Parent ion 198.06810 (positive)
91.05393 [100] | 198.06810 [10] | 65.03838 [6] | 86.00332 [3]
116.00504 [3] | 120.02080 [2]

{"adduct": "[M+H]+", "formula": "C10H12ClNO", "fragments": "91.05393 C7H7+", "smiles": "O=C(CCCl)NCc1ccccc1", "name": "Beclamide", "instrument": "Orbitrap ID-X", "collision_energy": "NCE 20/30/60 merged"}
